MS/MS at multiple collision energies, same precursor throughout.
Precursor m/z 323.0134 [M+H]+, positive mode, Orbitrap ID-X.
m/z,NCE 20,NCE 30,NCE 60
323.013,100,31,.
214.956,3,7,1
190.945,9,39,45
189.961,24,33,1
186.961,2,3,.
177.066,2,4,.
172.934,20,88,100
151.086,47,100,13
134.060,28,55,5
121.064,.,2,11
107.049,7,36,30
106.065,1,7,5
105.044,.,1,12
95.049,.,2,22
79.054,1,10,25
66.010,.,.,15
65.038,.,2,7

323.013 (C12H12BrN4O2+) rules the low-energy spectrum, and 172.934 (C4H2BrN2O+) rules the high-energy one.
{"formula": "C12H11BrN4O2", "smiles": "COc1ccccc1C=NNC(=O)c1[nH]ncc1Br", "name": "4-bromo-N'-(2-methoxybenzylidene)-1H-pyrazole-5-carbohydrazide"}
